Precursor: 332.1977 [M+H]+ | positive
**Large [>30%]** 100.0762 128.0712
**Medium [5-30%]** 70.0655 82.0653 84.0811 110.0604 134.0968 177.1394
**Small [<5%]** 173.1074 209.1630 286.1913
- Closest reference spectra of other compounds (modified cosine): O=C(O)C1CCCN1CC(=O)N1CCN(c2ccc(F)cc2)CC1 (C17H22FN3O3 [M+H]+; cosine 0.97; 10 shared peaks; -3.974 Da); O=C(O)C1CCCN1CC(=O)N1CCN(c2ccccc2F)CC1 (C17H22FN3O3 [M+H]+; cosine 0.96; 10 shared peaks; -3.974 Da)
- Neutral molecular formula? C18H25N3O3
- Functional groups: carboxylic acid, amide, tertiary amine, aniline nitrogen, benzene ring, piperazine, pyrrolidine
- Structural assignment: Cc1cccc(N2CCN(C(=O)CN3CCCC3C(=O)O)CC2)c1
- Instrument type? Bruker timsTOF Pro 2
- Collision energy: 40 eV
- Collision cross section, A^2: 186.4
